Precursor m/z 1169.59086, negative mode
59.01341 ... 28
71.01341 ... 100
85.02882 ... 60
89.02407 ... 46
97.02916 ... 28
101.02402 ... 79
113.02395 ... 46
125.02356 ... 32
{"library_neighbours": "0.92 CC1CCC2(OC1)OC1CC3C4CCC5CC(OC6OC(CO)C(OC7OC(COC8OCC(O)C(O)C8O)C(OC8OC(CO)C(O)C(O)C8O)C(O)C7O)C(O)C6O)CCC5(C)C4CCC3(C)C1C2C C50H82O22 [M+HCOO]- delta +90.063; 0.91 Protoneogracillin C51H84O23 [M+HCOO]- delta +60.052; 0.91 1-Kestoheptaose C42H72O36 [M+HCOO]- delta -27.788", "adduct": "[M+HCOO]-", "formula": "C54H92O24", "fragments": "113.02395 C5H5O3-, 101.02402 C4H5O3-, 89.02407 C3H5O3-, 85.02882 C4H5O2-, 71.01341 C3H3O2-", "class": "Lipids and lipid-like molecules > Steroids and steroid derivatives", "np_class": "Terpenoids / Triterpenoids / Cucurbitane triterpenoids", "smiles": "CC(CCC(OC1OC(COC2OC(CO)C(O)C(O)C2O)C(O)C(O)C1OC1OC(CO)C(O)C(O)C1O)C(C)(C)O)C1CCC2(C)C3CC=C4C(CCC(OC5OC(CO)C(O)C(O)C5O)C4(C)C)C3(C)C(O)CC12C", "name": "Siamenoside I", "reported_from": "Siraitia siamensis, Siraitia grosvenorii", "instrument": "Orbitrap ID-X", "collision_energy": "merged NCE 15/20/60"}
